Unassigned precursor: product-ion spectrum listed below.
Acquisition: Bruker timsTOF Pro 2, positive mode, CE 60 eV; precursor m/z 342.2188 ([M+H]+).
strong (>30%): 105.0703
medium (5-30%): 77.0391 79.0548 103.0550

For [M+H]+ the neutral molecule weighs 342.2188 - 1.0073 = 341.2115.
Of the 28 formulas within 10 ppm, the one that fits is C20H27N3O2 (+3.5 ppm, RDBE 9).
Annotated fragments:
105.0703 C8H9+, loss of C12H19N3O2
103.0550 C8H7+, loss of C12H21N3O2
79.0548 C6H7+, loss of C14H21N3O2
77.0391 C6H5+, loss of C14H23N3O2; phenyl
Fragment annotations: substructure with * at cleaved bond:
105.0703 *Cc1ccccc1C
103.0550 *Cc1ccccc1C
79.0548 *c1ccccc1*
77.0391 *c1ccccc1*
Correct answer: Cc1ccccc1CN1CCC(NC(=O)c2cc(C(C)C)on2)CC1 with formula C20H27N3O2
